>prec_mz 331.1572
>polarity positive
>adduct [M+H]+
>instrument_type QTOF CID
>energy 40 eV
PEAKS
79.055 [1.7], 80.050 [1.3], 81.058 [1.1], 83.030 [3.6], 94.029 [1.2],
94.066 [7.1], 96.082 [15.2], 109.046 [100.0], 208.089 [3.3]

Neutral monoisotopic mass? 330.1492
Fragment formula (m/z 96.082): C6H10N+
Which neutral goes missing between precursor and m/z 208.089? C7H9NO
Which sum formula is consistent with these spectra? C17H19FN4O2
How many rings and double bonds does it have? 10
Structure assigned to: rac-2-{5-[(1R,5R)-3-azabicyclo[3.2.0]heptan-1-yl]-1,2,4-oxadiazol-3-yl}-N-[(3-fluorophenyl)methyl]acetamide
Translate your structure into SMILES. O=C(Cc1noc(C23CCC2CNC3)n1)NCc1cccc(F)c1
